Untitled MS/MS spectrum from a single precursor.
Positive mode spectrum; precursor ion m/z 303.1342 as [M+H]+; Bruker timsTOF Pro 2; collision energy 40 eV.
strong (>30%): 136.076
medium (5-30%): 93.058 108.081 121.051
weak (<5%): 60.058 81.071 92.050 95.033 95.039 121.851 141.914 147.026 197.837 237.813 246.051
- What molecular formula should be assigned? C16H18N2O4
- Structural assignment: CC(C)c1[nH]ccc1C(=O)N1CCc2occc2C1C(=O)O
- What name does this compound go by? 5-[2-(propan-2-yl)-1H-pyrrole-3-carbonyl]-4H,5H,6H,7H-furo[3,2-c]pyridine-4-carboxylic acid
